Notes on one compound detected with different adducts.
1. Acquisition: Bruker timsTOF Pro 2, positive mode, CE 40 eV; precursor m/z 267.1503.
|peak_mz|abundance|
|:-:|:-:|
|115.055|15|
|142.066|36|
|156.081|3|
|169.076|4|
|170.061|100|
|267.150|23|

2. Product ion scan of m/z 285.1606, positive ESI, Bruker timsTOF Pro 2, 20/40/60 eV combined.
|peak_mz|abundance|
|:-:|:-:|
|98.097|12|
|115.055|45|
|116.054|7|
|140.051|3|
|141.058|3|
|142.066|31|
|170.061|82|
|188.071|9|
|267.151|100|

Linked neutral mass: 284.1536 from 267.1503 as [M+H-H2O]+, 284.1533 from 285.1606 as [M+H]+
FORMULA: C17H20N2O2
FRAGMENTS: from the [M+H-H2O]+ precursor, 170.061 C11H8NO+, 169.076 C11H9N2+, 142.066 C10H8N+
SMILES: Cc1ccc2cccc(C(=O)N3CCCCC3CO)c2n1
NAME: [1-(2-methylquinoline-8-carbonyl)piperidin-2-yl]methanol
